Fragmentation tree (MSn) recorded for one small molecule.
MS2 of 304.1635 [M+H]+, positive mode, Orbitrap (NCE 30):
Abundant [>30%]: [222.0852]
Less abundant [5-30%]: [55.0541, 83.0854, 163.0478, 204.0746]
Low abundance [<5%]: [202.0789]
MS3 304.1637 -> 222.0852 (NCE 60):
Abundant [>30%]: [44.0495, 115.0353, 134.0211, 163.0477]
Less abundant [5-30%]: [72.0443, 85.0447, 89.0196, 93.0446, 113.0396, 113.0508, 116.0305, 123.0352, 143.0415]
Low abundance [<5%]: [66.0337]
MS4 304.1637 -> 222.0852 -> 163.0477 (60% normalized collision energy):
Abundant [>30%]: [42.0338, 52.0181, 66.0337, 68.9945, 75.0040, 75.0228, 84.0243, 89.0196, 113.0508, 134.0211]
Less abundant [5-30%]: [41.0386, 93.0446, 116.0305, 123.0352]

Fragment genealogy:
C14H21F3N3O+ -(C6H10)-> C8H11F3N3O+ -(C2H5NO)-> C6H6F3N2+
- Based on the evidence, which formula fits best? C14H20F3N3O
- Record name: N-cyclohexyl-N-methyl-2-[5-methyl-3-(trifluoromethyl)-1H-pyrazol-1-yl]acetamide
- Structural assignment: Cc1cc(C(F)(F)F)nn1CC(=O)N(C)C1CCCCC1
